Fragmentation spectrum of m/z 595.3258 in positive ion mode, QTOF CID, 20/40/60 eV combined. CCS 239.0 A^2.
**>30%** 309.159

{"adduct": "[2M+Na]+", "neutral_mass": "286.1681", "formula": "C17H22N2O2"}
